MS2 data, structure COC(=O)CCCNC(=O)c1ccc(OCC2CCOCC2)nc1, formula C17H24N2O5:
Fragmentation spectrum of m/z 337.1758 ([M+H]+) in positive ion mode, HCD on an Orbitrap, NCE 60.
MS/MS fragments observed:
41.0384   3 <C3H5+> | 43.0177   12 <C2H3O+> | 55.0540   4 <C4H7+> | 57.0332   13 <C3H5O+> | 69.0695   42 <C5H9+> |
79.0539   4 <C6H7+> | 81.0695   17 <C6H9+> | 99.0800   100 <C6H11O+> | 101.0593   3 <C5H9O2+> | 122.0233   20 <C6H4NO2+> |
155.0487   4
